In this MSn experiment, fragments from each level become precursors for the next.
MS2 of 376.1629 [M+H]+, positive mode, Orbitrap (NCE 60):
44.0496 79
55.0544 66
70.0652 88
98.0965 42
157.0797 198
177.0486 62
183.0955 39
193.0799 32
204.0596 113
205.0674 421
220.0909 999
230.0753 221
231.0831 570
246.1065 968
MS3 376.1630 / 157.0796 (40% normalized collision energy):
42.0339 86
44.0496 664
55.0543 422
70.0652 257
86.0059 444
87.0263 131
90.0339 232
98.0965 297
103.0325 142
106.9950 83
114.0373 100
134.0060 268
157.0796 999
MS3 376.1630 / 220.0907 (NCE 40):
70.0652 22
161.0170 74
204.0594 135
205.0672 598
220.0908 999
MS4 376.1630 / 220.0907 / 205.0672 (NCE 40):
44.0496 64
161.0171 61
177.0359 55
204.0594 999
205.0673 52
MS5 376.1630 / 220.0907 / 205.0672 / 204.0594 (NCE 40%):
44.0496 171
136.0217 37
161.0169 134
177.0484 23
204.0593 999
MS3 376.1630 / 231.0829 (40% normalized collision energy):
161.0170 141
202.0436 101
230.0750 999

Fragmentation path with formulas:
C18H26N5S2+, minus C11H13N3S gives C7H13N2S+
C18H26N5S2+, minus C7H12N2S gives C11H14N3S+, minus CH3 gives C10H11N3S+, minus H gives C10H10N3S+
C18H26N5S2+, minus C6H13N2S gives C12H13N3S+
formula	C18H25N5S2
name	MI-3
smiles	s1c(C(C)C)cc2c(N3CCN(C4=NCC(C)(C)S4)CC3)ncnc12
